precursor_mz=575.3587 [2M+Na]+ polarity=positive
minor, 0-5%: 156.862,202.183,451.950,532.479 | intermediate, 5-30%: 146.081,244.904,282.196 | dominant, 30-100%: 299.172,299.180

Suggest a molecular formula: C16H24N2O2
functional_groups: amide; primary amine; benzene ring; piperidine
Canonical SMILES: CC1CC(N)CCN1C(=O)COCCc1ccccc1
Identified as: 1-(4-amino-2-methylpiperidin-1-yl)-2-(2-phenylethoxy)ethan-1-one
Instrument: Bruker timsTOF Pro 2
CE: 60 eV
Collision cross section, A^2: 239.1
